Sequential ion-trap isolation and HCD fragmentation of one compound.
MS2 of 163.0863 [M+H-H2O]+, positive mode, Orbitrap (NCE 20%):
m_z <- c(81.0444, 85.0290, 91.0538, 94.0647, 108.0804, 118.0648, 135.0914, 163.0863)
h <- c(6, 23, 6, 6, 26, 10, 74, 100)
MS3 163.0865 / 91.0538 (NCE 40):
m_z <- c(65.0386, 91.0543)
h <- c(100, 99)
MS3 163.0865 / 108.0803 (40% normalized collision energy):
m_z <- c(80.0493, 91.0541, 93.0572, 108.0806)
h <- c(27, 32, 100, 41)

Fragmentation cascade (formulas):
C9H11N2O+, minus C2HNO gives C7H10N+
Q: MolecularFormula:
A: C9H12N2O2
Q: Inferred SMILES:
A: O=C(O)c1n[nH]c2c1CCCCC2
